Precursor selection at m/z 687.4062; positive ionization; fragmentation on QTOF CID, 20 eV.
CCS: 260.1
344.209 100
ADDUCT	[2M+H]+
FORMULA	C18H25N5O2
FRAGMENTS	344.209 C18H26N5O2+
RDBE	9
